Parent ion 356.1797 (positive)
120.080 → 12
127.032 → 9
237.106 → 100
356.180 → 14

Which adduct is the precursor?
[M+H]+
Neutral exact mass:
355.1718
Top-ranked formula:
C20H25N3OS
Which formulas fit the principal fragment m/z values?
237.106 C12H17N2OS+, 127.032 C5H7N2S+, 120.080 C8H10N+
Structure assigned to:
N-{5-BENZYL-4H,5H,6H,7H-[1,3]THIAZOLO[5,4-C]PYRIDIN-2-YL}CYCLOHEXANECARBOXAMIDE
Please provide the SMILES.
O=C(Nc1nc2c(s1)CN(Cc1ccccc1)CC2)C1CCCCC1
Instrument:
Orbitrap ID-X
Energy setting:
NCE 20
